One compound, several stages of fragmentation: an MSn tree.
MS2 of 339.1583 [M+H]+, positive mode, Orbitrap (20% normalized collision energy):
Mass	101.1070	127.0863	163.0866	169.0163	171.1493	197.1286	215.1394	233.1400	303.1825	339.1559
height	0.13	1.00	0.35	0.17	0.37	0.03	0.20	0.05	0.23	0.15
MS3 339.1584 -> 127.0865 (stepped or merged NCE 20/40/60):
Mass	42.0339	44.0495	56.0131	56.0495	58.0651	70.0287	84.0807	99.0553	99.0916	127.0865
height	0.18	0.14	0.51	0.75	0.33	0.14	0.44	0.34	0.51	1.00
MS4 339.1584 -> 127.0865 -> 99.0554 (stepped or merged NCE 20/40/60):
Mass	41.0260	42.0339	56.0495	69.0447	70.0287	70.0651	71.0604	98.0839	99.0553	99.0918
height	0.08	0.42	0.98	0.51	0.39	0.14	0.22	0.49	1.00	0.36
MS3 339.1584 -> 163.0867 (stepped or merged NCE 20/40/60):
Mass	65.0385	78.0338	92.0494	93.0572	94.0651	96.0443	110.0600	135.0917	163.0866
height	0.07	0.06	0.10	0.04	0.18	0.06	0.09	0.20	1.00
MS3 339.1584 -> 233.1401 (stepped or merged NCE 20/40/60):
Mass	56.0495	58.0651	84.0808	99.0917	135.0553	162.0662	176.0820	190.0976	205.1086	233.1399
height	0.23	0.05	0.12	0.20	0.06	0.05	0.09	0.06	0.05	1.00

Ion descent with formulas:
C16H24ClN4O2+ -(C10H13ClN2O)-> C6H11N2O+ -(C2H4)-> C4H7N2O+
C16H24ClN4O2+ -(C7H13ClN2O)-> C9H11N2O+
C16H24ClN4O2+ -(C4H7ClO)-> C12H17N4O+
1. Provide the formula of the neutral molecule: C16H23ClN4O2
2. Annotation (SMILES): Cc1c(Cl)cncc1NC(=O)N1CCCN(C(=O)C(C)C)CC1
